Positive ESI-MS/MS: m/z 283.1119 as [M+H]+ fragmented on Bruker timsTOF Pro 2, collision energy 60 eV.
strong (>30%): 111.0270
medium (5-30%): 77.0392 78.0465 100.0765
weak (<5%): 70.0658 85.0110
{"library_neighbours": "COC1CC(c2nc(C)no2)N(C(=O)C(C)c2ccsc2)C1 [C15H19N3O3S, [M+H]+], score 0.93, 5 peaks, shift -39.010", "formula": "C13H18N2O3S", "fragments": "111.0270 C6H7S+, 100.0765 C5H10NO+, 85.0110 C4H5S+, 70.0658 C4H8N+", "diagnostic_ions": "70.0658 = pyrrolinium (proline/pyrrolidine immonium)", "smiles": "Cc1ccsc1CNC(=O)CN1CCCC1C(=O)O", "name": "(2R)-1-({[(3-methylthiophen-2-yl)methyl]carbamoyl}methyl)pyrrolidine-2-carboxylic acid"}
